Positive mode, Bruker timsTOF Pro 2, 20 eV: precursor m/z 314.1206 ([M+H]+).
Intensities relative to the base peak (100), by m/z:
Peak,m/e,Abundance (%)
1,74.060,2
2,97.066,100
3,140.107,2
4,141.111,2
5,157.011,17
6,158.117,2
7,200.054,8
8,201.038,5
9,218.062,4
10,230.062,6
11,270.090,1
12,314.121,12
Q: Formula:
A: C15H17F2NO4
Q: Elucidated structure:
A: CC1OCCC12CN(C(=O)c1ccc(O)c(F)c1F)CCO2
